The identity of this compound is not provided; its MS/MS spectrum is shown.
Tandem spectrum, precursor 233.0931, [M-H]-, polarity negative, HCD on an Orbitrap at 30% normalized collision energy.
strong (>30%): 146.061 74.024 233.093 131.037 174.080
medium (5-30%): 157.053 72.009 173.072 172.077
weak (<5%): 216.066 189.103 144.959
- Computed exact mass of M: 234.1004
- Annotated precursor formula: C12H13N2O3-
- Key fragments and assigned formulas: 146.061 C9H8NO-; 131.037 C8H5NO-; 74.024 C2H4NO2-
- Interpret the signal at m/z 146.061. C9H8NO-
- m/z 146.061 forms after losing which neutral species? C3H5NO2
- What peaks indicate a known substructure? 74.024 = glycinate
- what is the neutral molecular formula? C12H14N2O3
- Double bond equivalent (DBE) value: 7
- Assigned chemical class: Organoheterocyclic compounds / Indoles and derivatives
- NP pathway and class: Amino acids and Peptides / Small peptides / Aminoacids
- Structural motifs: carboxylic acid; methoxy; primary amine; benzene ring; indole
- Molecular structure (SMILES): [nH]1cc(CC(N)C(=O)O)c2cc(OC)ccc12
- Annotated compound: 5-Methoxy-dl-tryptophan
- Organisms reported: Solanum lycopersicum
